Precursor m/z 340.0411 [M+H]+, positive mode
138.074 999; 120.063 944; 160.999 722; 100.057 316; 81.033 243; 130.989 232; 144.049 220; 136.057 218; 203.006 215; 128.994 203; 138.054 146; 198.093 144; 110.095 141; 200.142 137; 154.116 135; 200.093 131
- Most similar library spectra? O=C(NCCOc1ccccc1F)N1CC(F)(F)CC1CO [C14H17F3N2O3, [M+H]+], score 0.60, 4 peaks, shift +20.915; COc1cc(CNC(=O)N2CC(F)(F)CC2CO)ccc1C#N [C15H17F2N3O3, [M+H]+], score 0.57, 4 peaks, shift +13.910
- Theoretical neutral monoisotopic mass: 339.0332
- Candidate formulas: C15H14ClNO4S (+1.8 ppm), C13H16ClF2NOS2 (+2.5 ppm), C11H7F2N7O2S (-3.5 ppm), C13H13ClF3NO2S (+9.0 ppm); 105 CHNOPSFCl formulas within 10 ppm
- Based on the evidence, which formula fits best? C15H14ClNO4S
- Give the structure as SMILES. CN(C(C(=O)O)c1ccccc1)S(=O)(=O)c1ccccc1Cl
- MS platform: Bruker timsTOF Pro 2
- Collision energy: 40 eV
- CCS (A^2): 177.9
